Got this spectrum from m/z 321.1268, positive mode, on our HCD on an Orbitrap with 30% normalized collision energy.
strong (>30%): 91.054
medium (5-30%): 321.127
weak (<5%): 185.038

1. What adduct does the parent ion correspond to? [M+H]+
2. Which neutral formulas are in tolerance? C16H20N2O3S (+0.2 ppm), C14H22F2N2S2 (+0.9 ppm), C11H23F2O6P (-1.6 ppm), C11H23F3N2OS2 (-2.7 ppm); 29 CHNOPSFCl formulas within 5 ppm
3. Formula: C16H20N2O3S
4. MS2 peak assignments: 185.038 C7H9N2O2S+, 91.054 C7H7+
5. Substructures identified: ester; benzene ring; thiazole
6. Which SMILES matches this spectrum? CCOC(=O)c1sc(NCCOCc2ccccc2)nc1C
